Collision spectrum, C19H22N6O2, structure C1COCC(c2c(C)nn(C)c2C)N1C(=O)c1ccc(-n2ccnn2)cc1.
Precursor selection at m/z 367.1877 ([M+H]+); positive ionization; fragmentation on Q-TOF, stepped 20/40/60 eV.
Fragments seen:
MAJOR: 144.045 367.189
MODERATE: 89.039 104.026 116.050 147.068 153.103 187.087 339.183
MINOR: 75.024 111.092 172.051
Collision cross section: 193.8
